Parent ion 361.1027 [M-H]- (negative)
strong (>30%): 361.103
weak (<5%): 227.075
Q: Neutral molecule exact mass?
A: 362.1100
Q: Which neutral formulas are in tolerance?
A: C18H19FN2O3S (-0.2 ppm), C15H24Cl2N4S (+0.3 ppm), C12H19ClN6O5 (-1.6 ppm); 59 CHNOPSFCl formulas within 5 ppm
Q: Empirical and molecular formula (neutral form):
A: C18H19FN2O3S
Q: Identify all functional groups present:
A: amide, sulfonamide, benzene ring, pyrrolidine, aryl fluoride
Q: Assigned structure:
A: Cc1cc(C(=O)Nc2ccc(S(=O)(=O)N3CCCC3)cc2)ccc1F
Q: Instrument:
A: Orbitrap ID-X
Q: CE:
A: 20% (normalized)
